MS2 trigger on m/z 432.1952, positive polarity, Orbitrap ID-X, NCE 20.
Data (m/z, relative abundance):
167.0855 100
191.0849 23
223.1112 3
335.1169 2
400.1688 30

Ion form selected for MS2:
[M+H]+
Calculate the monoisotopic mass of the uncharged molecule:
431.1879
What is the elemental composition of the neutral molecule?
C22H29N3O4S
MS2 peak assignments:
400.1688 C21H26N3O3S+; 191.0849 C7H15N2O2S+; 167.0855 C13H11+
What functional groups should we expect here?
methoxy, sulfonamide, urea, benzene ring, piperidine
Give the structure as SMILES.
CS(=O)(=O)N1CCC(CNC(=O)NC(c2ccccc2)c2ccccc2)(OC)CC1
